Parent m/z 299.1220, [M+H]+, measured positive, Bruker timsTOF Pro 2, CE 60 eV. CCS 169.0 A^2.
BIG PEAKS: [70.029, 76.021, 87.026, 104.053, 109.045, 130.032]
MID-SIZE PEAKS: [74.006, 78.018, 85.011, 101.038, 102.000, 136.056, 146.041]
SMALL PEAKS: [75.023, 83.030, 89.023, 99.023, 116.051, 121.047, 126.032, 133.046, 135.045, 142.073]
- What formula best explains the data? C14H19FN2O2S
- Major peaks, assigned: 130.032 C5H8NOS+; 104.053 C4H10NS+; 87.026 C4H7S+; 76.021 C2H6NS+; 70.029 C3H4NO+
- Motif-indicating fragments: 109.045 = fluorobenzyl
- Predicted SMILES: COC(CNC(=O)N1CCSCC1)c1ccc(F)cc1
